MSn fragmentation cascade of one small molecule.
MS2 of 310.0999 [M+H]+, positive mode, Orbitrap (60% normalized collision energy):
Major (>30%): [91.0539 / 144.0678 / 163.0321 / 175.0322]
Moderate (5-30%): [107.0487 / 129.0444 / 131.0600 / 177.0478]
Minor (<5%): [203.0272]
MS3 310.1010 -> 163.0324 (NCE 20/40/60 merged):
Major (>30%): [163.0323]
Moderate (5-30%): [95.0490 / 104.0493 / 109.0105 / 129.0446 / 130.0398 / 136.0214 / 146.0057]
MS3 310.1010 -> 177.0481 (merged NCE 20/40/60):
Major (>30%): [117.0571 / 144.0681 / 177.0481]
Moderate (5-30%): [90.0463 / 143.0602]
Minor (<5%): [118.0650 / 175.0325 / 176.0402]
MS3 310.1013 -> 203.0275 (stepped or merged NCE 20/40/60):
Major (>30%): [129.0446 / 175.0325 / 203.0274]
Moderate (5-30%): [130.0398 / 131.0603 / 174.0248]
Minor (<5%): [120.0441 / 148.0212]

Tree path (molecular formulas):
C17H16N3OS+ -(C9H9NO)-> C8H7N2S+
C17H16N3OS+ -(C8H7NO)-> C9H9N2S+
C17H16N3OS+ -(C7H9N)-> C10H7N2OS+
FORMULA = C17H15N3OS
SMILES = c12ccccc1ncnc2SCC(=O)NCc1ccccc1
